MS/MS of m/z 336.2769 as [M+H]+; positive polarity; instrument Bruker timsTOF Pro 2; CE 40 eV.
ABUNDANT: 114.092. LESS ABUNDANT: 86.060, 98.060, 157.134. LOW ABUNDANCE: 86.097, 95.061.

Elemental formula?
C18H33N5O
Which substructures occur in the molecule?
amide; tertiary amine; piperidine; imidazole
Give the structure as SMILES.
C1CCN(C)C(c2cncn2C)C1CN(C)CCC(=O)N(C)CC
